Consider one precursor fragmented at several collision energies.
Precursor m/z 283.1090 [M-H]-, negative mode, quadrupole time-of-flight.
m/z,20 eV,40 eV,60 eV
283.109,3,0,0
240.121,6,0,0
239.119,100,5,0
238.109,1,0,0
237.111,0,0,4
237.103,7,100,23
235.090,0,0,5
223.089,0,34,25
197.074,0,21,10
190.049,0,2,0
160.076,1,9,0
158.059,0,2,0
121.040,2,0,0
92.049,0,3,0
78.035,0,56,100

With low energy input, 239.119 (C15H15N2O-) is the prominent product ion; with high energy input, 78.035 (C5H4N-) is.
Question: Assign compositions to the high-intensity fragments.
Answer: 239.119 C15H15N2O-; 237.103 C15H13N2O-; 223.089 C14H11N2O-; 197.074 C12H9N2O-; 78.035 C5H4N-
Question: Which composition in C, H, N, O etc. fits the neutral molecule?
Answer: C16H16N2O3
Question: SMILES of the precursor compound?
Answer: CC(C)(C(=O)O)c1ccc(NC(=O)c2ccncc2)cc1
